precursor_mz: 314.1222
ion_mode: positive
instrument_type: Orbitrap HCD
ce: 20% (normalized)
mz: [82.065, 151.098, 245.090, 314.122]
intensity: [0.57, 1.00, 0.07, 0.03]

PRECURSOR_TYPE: [M+H]+. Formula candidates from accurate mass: C13H14F3N5O (-0.4 ppm), C12H18F3NO5 (+3.9 ppm), C18H19NO2S (+4.1 ppm); 19 CHNOPSFCl formulas within 5 ppm. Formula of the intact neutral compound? C13H14F3N5O. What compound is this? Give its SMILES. FC(F)(F)c1cc(OC2CN(CCn3nccn3)C2)ccn1.
